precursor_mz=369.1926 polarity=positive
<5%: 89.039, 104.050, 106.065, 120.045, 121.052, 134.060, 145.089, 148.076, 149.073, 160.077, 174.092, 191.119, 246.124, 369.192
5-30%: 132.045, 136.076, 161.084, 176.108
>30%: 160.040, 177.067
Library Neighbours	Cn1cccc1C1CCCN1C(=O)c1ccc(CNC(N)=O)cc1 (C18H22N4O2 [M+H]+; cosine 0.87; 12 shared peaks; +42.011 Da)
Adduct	[M+H]+
Candidate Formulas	C17H33FO3S2 (-0.5 ppm), C20H24N4O3 (+1.3 ppm), C12H25F5N4O3 (+1.7 ppm), C18H26F2N4S (+1.9 ppm), C18H34Cl2O3 (-8.6 ppm); 60 CHNOPSFCl formulas within 10 ppm
Formula	C20H24N4O3
Fragments	177.067 C9H9N2O2+, 176.108 C11H14NO+, 174.092 C11H12NO+, 160.040 C9H6NO2+, 136.076 C8H10NO+, 134.060 C8H8NO+, 132.045 C8H6NO+
Smiles	C1CN(c2ccccc2OC)CC1NC(=O)c1ccc(CNC(N)=O)cc1
Instrument	Bruker timsTOF Pro 2
Collision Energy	40 eV
Ccs	197.1
